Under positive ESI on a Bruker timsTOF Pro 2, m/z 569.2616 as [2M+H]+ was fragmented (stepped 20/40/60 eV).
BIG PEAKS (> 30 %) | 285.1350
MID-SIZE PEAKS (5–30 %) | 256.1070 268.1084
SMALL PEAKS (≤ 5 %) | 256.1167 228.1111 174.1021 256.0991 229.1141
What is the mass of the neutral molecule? 284.1273
Q: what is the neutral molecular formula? C15H16N4O2
Top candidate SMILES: Cn1ccnc1-c1cccc(NC(=O)C2CNC(=O)C2)c1
